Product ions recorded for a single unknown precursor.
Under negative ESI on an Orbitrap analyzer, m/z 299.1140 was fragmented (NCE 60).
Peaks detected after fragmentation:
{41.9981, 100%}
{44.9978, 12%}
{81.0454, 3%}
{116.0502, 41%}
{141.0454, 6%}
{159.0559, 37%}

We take [M+HCOO]-, so the intact neutral weighs 299.1140 - 44.9982 = 254.1158 Da.
5 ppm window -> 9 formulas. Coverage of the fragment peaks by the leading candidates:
C7H11FN10 +2.3 ppm, 100%
C14H14N4O -3.8 ppm, 100%
C6H16ClFN8 -4.9 ppm, 97%
Fragment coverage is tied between C14H14N4O and C7H11FN10; the assignment is C14H14N4O (-3.8 ppm, RDBE 10).
Fragment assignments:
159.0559 C9H7N2O-, loss of C6H8N2O2
141.0454 C9H5N2-, loss of C6H10N2O3
116.0502 C8H6N-, loss of C7H9N3O3
81.0454 C4H5N2-, loss of C11H10N2O3
41.9981 CNO-, loss of C14H15N3O2; cyanate
Fragment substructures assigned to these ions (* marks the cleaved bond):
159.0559 *NC(=O)c1cc2ccccc2[nH]1
116.0502 *c1cc2ccccc2[nH]1
81.0454 *c1cc(C)[nH]n1
It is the C14H14N4O compound drawn as Cc1cc(CNC(=O)c2cc3ccccc3[nH]2)n[nH]1.
